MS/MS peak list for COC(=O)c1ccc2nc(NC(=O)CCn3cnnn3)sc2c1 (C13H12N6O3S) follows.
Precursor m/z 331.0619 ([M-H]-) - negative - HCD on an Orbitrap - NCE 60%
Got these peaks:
{"moz": [207.0223,69.0200,148.0092,147.9855,175.0503,42.0093,41.0140], "y": [100,78,15,6,4,4,2], "ion": ["","CHN4-","","","","",""]}
